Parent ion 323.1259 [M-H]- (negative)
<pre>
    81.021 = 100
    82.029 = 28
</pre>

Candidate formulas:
C16H16N6O2 (-0.9 ppm), C21H18F2O (+1.9 ppm), C10H21ClF4N4O (-2.5 ppm); 24 CHNOPSFCl formulas within 5 ppm
What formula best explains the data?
C16H16N6O2
Which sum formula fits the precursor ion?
C16H15N6O2-
Suggested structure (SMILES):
C(NC(=O)Cn1ncccc1=O)c1ccnc(-c2cnn(C)c2)c1
Which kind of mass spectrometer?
Orbitrap ID-X
Energy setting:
NCE 60
